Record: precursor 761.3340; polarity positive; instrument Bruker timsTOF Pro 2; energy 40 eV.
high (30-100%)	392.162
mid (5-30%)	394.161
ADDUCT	[2M+Na]+
NEUTRAL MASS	369.1722
FORMULA	C17H27N3O4S
PRECURSOR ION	C34H54N6NaO8S2+
